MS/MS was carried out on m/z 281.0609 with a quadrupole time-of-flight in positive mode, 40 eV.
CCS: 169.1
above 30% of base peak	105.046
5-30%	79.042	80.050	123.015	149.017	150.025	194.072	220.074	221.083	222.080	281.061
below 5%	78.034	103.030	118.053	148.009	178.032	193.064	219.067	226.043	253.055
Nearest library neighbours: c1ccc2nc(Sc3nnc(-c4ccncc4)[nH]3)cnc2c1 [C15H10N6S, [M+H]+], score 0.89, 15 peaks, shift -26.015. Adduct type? [M+H]+. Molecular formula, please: C13H8N6S. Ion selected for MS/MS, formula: C13H9N6S+. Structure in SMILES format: c1(-c2ccncc2)nnc(Sc2ccc(C#N)cn2)[nH]1.
